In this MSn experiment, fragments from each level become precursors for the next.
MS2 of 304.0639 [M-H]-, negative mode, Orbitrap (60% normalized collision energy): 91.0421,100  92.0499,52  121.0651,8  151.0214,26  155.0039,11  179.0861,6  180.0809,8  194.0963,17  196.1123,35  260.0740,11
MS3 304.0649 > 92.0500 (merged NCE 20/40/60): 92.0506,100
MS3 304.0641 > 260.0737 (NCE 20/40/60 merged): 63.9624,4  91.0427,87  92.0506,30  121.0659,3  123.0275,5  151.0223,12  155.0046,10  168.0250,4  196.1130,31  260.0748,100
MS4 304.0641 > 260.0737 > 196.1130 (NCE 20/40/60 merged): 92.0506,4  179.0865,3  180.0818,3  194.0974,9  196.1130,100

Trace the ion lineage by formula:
C15H14NO4S- -(C9H8O4S)-> C6H6N-
C15H14NO4S- -(CO2)-> C14H14NO2S-
Formula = C15H15NO4S
Smiles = Cc1ccc(C)c(S(=O)(=O)Nc2ccccc2C(=O)O)c1
